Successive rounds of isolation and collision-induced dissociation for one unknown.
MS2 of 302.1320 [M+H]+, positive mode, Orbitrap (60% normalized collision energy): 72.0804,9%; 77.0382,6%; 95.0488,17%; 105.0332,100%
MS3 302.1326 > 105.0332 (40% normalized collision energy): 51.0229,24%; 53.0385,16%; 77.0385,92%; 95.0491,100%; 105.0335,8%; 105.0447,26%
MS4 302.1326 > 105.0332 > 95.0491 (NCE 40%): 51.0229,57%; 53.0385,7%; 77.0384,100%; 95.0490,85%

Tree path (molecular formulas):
C16H20N3OS+ -(C9H15N3S)-> C7H5O+
{"formula": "C16H19N3OS", "smiles": "Cc1nc(NC(=O)c2ccccc2)sc1CN1CCCC1"}
